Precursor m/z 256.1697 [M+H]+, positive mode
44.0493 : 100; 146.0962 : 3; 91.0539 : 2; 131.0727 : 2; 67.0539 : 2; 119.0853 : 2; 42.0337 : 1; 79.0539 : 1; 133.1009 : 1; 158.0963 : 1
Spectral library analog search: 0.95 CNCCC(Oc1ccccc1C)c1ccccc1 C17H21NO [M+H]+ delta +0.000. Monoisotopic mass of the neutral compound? 255.1623. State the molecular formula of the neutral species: C17H21NO. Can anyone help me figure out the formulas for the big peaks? 146.0962 C10H12N+. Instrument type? Orbitrap ID-X. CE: 60% (normalized).
